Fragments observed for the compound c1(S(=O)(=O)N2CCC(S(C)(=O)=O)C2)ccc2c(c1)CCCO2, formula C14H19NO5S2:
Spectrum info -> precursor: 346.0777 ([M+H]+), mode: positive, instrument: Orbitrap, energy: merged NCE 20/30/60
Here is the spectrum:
m/z:197.026, RelativeIntensity:1.00, assignment:C9H9O3S+
m/z:151.075, RelativeIntensity:0.14
m/z:149.060, RelativeIntensity:0.16
m/z:148.043, RelativeIntensity:0.09, assignment:C5H10NO2S+
m/z:105.070, RelativeIntensity:0.45, assignment:C8H9+
m/z:103.054, RelativeIntensity:0.10, assignment:C8H7+
m/z:79.054, RelativeIntensity:0.17, assignment:C6H7+
